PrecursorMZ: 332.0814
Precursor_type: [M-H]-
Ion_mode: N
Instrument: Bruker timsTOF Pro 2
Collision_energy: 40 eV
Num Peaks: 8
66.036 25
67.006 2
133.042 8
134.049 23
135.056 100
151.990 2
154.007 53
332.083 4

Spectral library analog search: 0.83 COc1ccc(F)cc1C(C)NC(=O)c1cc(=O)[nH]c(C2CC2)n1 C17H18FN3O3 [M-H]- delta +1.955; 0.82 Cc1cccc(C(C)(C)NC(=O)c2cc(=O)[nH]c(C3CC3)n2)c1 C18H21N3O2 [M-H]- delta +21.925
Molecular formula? C16H16ClN3O3
Assign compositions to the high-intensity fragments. 154.007 C7H5ClNO-, 135.056 C7H7N2O-, 133.042 C7H5N2O-
Groups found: amide, methoxy, benzene ring, pyrimidine, aryl chloride
Canonical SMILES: O=C(NCc1ccc(OC)c(Cl)c1)c1cc(=O)[nH]c(C2CC2)n1
Name: N-[(3-chloro-4-methoxyphenyl)methyl]-2-cyclopropyl-6-oxo-1,6-dihydropyrimidine-4-carboxamide
